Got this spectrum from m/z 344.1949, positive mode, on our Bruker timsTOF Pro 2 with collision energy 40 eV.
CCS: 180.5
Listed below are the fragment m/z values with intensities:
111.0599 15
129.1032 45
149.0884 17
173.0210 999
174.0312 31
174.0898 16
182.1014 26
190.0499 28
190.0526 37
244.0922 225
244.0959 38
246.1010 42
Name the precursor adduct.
[M+H]+
Any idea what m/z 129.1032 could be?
C6H13N2O+
Anyone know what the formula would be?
C17H24F3N3O
Which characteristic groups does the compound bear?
amide, tertiary amine, benzene ring, piperazine, trifluoromethyl
Name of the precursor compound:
N-[2-methyl-3-(4-methylpiperazin-1-yl)propyl]-3-(trifluoromethyl)benzamide
SMILES:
CC(CNC(=O)c1cccc(C(F)(F)F)c1)CN1CCN(C)CC1
